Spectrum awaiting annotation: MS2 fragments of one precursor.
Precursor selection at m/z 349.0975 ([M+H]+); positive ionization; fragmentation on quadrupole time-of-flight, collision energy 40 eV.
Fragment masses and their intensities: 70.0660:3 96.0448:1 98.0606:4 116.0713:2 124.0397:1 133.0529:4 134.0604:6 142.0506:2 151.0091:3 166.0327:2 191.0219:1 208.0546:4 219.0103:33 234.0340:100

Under [M+H]+, neutral M equals 349.0975 - 1.0073 = 348.0902 Da.
Mass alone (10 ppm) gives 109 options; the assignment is C15H16N4O4S, error +2.9 ppm, RDBE 10.
Top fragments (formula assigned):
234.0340 C10H8N3O2S+, loss of C5H9NO2
208.0546 C9H10N3OS+, loss of C6H7NO3
98.0606 C5H8NO+, loss of C10H9N3O3S
70.0660 C4H8N+, loss of C11H9N3O4S; pyrrolinium (proline/pyrrolidine immonium)
Assign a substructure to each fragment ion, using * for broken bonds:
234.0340 *C(=O)Nc1nnc(-c2ccccc2OC)s1
208.0546 *Nc1nnc(-c2ccccc2OC)s1
70.0660 *C1CCN(*)C1
The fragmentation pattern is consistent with COc1ccccc1-c1nnc(NC(=O)N2CCC(C(=O)O)C2)s1, formula C15H16N4O4S.
